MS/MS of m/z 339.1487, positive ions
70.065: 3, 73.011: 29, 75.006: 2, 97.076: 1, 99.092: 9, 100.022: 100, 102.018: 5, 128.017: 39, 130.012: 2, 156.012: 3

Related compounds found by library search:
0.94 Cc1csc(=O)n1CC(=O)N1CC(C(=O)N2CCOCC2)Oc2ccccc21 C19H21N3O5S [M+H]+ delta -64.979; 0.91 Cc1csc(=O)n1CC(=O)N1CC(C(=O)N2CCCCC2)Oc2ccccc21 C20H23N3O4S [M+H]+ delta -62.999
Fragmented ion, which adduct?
[M+H]+
Which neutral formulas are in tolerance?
C15H22N4O3S (+0.5 ppm), C14H26O7S (+4.4 ppm), C14H27ClN2O3S (-4.9 ppm); 52 CHNOPSFCl formulas within 10 ppm
Neutral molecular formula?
C15H22N4O3S
Compound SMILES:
Cc1csc(=O)n1CC(=O)N1CCN(CC(=O)NC2CC2)CC1
Instrument:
Bruker timsTOF Pro 2
CE:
60 eV
Collision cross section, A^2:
178.5
